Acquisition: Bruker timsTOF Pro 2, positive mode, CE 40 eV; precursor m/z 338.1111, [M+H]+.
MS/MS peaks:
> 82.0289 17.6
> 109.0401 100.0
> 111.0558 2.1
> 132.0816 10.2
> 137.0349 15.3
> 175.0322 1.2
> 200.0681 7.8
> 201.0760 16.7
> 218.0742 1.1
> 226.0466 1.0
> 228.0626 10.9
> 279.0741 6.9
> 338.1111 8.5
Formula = C16H14F3N3O2
Smiles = COc1cc(C(=O)N2CCC(C(F)(F)F)c3ccccc32)ncn1
